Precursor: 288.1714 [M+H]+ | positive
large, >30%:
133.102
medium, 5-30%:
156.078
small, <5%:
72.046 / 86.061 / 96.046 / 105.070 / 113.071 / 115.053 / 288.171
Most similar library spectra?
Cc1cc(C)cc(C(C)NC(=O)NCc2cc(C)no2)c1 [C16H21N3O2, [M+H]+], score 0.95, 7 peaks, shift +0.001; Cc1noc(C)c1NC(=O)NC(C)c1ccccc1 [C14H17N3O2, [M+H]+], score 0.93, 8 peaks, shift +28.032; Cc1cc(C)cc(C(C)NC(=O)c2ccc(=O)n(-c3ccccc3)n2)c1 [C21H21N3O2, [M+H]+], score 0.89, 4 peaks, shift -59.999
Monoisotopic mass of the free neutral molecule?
287.1634
Possible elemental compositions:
C9H21N9S (+0.2 ppm), C13H22FN3O3 (-1.4 ppm), C7H23FN7O2P (+2.2 ppm), C16H21N3O2 (+2.6 ppm); 14 CHNOPSFCl formulas within 10 ppm
Identify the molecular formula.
C16H21N3O2
For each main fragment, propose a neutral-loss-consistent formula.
156.078 C6H10N3O2+; 133.102 C10H13+; 113.071 C5H9N2O+
What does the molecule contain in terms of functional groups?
urea, benzene ring
Q: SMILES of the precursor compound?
Cc1cc(C)cc(C(C)NC(=O)Nc2c(C)noc2C)c1
Which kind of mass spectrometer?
Bruker timsTOF Pro 2
CE:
20 eV
Collision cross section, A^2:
249.5
